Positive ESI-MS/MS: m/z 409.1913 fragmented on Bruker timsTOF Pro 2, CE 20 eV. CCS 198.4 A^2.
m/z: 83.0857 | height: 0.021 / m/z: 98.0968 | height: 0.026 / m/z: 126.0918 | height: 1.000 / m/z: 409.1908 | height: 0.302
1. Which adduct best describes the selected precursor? [M+H]+
2. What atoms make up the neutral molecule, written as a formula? C19H28N4O4S
3. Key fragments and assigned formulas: 126.0918 C7H12NO+
4. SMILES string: CC(=O)Nc1ccc(S(=O)(=O)N2CCN(C(=O)N3CCCCCC3)CC2)cc1
5. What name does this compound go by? N-(4-{[4-(azepane-1-carbonyl)piperazin-1-yl]sulfonyl}phenyl)acetamide
